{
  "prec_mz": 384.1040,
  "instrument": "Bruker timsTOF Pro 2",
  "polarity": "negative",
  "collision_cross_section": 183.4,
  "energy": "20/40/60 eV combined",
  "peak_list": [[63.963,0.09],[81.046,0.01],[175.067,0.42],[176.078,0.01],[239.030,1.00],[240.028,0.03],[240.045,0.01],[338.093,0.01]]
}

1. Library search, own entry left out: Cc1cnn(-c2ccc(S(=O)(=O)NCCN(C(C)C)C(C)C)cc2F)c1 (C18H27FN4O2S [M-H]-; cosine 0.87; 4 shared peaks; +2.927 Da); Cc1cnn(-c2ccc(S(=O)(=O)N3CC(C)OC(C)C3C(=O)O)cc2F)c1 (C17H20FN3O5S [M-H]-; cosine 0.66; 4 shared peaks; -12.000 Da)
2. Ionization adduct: [M+HCOO]-
3. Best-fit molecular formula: C15H18FN3O3S
4. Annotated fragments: 239.030 C10H8FN2O2S-; 175.067 C10H8FN2-; 63.963 O2S-
5. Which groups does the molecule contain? amide, sulfone, benzene ring, pyrazole, aryl fluoride
6. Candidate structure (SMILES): CCNC(=O)CCS(=O)(=O)Cc1ccn(-c2cccc(F)c2)n1
